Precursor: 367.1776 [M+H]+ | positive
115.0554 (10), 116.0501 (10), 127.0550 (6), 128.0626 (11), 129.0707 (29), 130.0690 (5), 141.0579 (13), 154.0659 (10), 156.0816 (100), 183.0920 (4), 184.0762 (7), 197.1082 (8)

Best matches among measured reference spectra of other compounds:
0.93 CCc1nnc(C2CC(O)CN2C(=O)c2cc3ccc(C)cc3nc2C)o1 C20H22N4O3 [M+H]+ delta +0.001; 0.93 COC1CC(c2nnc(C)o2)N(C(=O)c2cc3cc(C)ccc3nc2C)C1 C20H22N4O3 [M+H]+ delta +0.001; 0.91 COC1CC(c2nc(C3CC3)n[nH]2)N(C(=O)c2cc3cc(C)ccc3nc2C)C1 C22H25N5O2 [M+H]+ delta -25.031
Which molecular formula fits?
C20H22N4O3
Identify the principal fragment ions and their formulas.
197.1082 C13H13N2+, 184.0762 C12H10NO+, 156.0816 C11H10N+, 154.0659 C11H8N+, 141.0579 C10H7N+
Name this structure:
(3R,5R)-1-(2,6-dimethylquinoline-3-carbonyl)-5-(5-ethyl-1,3,4-oxadiazol-2-yl)pyrrolidin-3-ol
Deduced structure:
CCc1nnc(C2CC(O)CN2C(=O)c2cc3cc(C)ccc3nc2C)o1
Instrument:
Bruker timsTOF Pro 2
Collision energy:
60 eV
Collision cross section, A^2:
189.5
